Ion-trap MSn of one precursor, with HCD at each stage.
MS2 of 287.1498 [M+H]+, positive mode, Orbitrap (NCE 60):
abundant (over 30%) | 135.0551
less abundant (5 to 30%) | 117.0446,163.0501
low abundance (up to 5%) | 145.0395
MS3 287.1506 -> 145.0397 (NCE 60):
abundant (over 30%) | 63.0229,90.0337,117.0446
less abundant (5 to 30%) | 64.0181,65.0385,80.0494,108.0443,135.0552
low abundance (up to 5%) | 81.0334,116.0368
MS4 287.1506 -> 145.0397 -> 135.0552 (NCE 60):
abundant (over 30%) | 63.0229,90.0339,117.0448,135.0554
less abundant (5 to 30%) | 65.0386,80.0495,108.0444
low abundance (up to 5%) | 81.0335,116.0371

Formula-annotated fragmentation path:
C15H19N4O2+ -(C7H14N2O)-> C8H5N2O+
1. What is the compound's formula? C15H18N4O2
2. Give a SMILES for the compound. CN1CCOC2CN(C(=O)c3ccc4cc[nH]c4n3)CC21
